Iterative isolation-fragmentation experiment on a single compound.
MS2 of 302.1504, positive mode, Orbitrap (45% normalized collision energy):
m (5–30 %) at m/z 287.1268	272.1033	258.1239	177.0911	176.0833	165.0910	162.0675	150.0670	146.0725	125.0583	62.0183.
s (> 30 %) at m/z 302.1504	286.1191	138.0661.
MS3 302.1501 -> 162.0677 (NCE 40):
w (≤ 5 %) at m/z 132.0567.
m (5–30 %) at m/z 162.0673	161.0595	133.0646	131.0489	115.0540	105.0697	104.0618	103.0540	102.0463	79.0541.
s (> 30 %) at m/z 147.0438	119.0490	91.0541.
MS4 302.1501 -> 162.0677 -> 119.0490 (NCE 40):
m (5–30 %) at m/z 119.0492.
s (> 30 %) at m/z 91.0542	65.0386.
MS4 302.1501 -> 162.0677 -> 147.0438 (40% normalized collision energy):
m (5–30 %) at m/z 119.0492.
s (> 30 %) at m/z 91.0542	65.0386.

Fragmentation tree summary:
C16H20N3O3+ -(C6H10N3O)-> C10H10O2+ -(C2H3O)-> C8H7O+
C16H20N3O3+ -(C6H10N3O)-> C10H10O2+ -(CH3)-> C9H7O2+
Which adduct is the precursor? [M+H]+
Identify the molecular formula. C16H19N3O3
Elucidated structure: O(C)c1cc(N2CCc3cc(OC)c(OC)cc3C2)ncn1
